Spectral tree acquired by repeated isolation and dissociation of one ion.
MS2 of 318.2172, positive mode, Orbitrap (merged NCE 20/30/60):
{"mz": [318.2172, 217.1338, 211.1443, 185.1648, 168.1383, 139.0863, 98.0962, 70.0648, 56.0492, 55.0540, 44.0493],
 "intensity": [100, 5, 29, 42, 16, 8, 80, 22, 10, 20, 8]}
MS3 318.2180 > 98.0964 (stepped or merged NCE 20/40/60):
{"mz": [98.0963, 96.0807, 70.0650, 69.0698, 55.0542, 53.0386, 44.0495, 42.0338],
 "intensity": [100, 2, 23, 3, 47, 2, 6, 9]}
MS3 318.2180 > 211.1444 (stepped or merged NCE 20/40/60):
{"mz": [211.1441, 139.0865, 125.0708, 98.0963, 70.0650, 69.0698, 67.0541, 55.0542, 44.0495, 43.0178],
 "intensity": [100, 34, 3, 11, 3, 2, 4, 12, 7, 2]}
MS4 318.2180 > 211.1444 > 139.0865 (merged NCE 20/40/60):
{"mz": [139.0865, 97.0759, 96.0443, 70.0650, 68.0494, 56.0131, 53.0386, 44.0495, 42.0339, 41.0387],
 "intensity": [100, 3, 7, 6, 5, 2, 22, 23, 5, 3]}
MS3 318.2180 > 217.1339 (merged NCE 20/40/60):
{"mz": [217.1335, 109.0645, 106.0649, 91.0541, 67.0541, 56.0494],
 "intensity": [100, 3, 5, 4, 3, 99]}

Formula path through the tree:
C18H28N3O2+ -(C12H16N2O2)-> C6H12N+
C18H28N3O2+ -(C7H9N)-> C11H19N2O2+ -(C4H8O)-> C7H11N2O+
C18H28N3O2+ -(C5H11NO)-> C13H17N2O+
ADDUCT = [M+H]+
FORMULA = C18H27N3O2
SMILES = Cc1cccc(NC(=O)NC2CCN(CC3CCOC3)CC2)c1
